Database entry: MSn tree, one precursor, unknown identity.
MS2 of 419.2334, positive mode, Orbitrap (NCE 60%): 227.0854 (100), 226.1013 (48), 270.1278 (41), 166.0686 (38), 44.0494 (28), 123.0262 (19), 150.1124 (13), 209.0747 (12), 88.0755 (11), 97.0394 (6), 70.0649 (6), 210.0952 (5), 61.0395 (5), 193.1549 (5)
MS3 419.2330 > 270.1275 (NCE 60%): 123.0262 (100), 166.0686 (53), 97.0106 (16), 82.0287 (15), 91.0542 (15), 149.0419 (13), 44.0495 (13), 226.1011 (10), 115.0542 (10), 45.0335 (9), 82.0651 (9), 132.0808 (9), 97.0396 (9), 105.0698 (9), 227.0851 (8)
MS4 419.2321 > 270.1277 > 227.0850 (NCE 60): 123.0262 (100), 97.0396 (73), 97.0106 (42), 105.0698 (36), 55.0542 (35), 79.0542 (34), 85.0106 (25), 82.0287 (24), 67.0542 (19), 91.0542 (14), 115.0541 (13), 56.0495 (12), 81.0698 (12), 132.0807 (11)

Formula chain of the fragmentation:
C18H35N4O5S+ -(C6H15NO3)-> C12H20N3O2S+ -(C2H5N)-> C10H15N2O2S+
Precursor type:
[M+H]+
Deduce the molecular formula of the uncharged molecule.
C18H34N4O5S
Canonical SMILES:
NCCOCCOCCOCCNC(=O)CCCCC1SCC2NC(=O)NC21
Substance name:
Biotin-PEG3-Amine
